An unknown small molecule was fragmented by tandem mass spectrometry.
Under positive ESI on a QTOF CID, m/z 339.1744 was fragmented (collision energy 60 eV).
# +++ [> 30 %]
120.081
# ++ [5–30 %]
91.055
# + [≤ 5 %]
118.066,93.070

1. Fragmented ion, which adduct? [M+H]+
2. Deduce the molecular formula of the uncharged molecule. C17H26N2O3S
3. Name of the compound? N-[2-(azocan-1-yl)-2-oxoethyl]-N-(2-methylphenyl)methanesulfonamide
4. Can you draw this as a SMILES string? Cc1ccccc1N(CC(=O)N1CCCCCCC1)S(C)(=O)=O
